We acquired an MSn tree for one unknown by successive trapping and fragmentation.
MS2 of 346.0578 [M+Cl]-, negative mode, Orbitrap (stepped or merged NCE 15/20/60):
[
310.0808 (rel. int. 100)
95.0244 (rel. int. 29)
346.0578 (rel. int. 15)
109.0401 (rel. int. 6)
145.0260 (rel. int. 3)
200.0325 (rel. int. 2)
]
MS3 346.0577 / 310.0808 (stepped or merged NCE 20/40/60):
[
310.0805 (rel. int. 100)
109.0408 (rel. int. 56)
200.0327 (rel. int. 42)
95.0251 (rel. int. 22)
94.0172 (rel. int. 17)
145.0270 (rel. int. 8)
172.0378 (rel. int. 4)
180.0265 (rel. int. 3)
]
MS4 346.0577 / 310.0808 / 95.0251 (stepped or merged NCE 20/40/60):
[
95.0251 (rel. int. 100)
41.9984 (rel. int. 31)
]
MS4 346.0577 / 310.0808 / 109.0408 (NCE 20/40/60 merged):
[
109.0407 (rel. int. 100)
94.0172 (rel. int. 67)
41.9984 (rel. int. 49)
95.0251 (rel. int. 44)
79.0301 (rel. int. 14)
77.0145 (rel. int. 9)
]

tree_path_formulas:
C14H12ClF3N3O2-, minus ClH gives C14H11F3N3O2-, minus C10H8F3NO gives C4H3N2O-
C14H12ClF3N3O2-, minus ClH gives C14H11F3N3O2-, minus C9H6F3NO gives C5H5N2O-
{"formula": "C14H12F3N3O2", "name": "2-METHOXY-N-{[4-(TRIFLUOROMETHYL)PHENYL]METHYL}PYRIMIDINE-5-CARBOXAMIDE", "smiles": "COc1ncc(C(=O)NCc2ccc(C(F)(F)F)cc2)cn1"}
